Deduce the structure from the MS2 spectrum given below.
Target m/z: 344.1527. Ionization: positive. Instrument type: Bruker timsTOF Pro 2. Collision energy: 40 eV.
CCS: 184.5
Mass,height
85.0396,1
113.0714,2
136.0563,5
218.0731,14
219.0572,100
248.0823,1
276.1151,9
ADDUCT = [M+H]+
FORMULA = C17H18FN5O2
SMILES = Cc1ccc(F)c(-n2cc(O)c(C(=O)NCCCn3ccnc3)n2)c1
